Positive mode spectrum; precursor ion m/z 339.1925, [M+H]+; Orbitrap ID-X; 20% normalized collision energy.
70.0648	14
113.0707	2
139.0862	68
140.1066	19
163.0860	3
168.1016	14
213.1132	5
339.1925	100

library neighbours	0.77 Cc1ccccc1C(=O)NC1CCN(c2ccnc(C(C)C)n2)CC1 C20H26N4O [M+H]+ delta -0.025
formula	C18H22N6O
fragments	213.1132 C12H13N4+; 139.0862 C7H11N2O+
rdbe	11
groups	methoxy, pyridine, pyrazole, pyrimidine
smiles	COCCn1cc(CNc2nc(-c3cccnc3)nc(C)c2C)cn1
